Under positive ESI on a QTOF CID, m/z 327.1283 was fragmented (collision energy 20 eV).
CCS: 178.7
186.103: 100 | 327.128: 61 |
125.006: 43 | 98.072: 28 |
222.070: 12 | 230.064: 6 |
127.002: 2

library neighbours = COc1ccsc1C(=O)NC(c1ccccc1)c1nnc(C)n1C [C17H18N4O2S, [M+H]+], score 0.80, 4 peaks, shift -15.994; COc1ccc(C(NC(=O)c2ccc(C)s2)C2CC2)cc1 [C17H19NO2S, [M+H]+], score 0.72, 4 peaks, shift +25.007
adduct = [M+H]+
formula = C17H18N4OS
fragments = 230.064 C13H12NOS+; 186.103 C11H12N3+; 125.006 C6H5OS+; 98.072 C4H8N3+
rdbe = 11
smiles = Cc1ccsc1C(=O)NC(c1ccccc1)c1nnc(C)n1C
